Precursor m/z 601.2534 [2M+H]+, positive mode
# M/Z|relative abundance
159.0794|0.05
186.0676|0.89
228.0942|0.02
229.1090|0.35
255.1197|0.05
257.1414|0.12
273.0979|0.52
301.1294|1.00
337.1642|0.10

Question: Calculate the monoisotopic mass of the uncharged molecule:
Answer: 300.1222
Question: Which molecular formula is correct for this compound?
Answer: C15H16N4O3
Question: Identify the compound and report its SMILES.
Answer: Cc1cc(C(=O)NC2(C(=O)O)CCC2)ccc1-n1cncn1
Question: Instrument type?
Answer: Bruker timsTOF Pro 2
Question: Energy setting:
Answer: 60 eV
Question: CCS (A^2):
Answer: 237.2
